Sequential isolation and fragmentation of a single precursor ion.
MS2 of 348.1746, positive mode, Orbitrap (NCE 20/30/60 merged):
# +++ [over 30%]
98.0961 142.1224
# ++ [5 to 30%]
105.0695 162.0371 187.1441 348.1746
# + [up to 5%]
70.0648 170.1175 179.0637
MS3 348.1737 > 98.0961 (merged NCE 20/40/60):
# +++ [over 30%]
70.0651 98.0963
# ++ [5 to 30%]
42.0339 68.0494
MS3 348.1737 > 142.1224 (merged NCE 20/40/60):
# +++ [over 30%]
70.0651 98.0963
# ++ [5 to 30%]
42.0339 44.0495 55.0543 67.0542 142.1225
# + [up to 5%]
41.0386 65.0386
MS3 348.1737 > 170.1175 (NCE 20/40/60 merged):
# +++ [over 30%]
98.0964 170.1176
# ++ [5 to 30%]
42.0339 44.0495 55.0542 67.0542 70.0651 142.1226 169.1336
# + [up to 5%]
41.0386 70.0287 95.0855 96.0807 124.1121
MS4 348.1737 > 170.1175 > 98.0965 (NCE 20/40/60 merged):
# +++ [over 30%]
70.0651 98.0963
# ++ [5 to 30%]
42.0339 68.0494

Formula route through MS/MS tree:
C18H26N3O2S+ -(C12H14N2O2S)-> C6H12N+
C18H26N3O2S+ -(C10H10N2OS)-> C8H16NO+
C18H26N3O2S+ -(C9H10N2S)-> C9H16NO2+ -(C3H4O2)-> C6H12N+
- Ionization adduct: [M+H]+
- Formula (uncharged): C18H25N3O2S
- Structure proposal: C(O)CC1CCCCN1CC(=O)NCCc1nc2ccccc2s1
